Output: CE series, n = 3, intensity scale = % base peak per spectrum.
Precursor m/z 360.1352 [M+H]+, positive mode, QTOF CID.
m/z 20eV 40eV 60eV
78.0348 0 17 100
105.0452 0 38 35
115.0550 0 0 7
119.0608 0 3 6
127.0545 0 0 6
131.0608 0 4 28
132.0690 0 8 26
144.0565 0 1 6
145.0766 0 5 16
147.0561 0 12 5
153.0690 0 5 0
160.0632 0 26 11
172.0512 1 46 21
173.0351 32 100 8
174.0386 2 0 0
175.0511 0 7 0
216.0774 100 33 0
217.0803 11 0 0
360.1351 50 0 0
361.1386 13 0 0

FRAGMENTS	216.0774 C11H10N3O2+, 173.0351 C9H5N2O2+, 172.0512 C9H6N3O+, 147.0561 C8H7N2O+, 131.0608 C8H7N2+
FORMULA	C21H17N3O3
SMILES	O=C(NCCOc1cccc2ccccc12)c1cnc2ccccn2c1=O
